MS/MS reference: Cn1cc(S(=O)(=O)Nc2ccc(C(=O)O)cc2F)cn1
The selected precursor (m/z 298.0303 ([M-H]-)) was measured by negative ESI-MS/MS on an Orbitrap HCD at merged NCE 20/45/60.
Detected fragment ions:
pico 298.0302 intens. 100 = C11H9FN3O4S-
pico 153.0228 intens. 15
pico 109.0329 intens. 15
pico 110.0408 intens. 10 = C6H5FN-
pico 81.0454 intens. 8 = C4H5N2-
pico 89.0267 intens. 6 = C6H3N-
pico 254.0404 intens. 6 = C10H9FN3O2S-
pico 155.0485 intens. 6
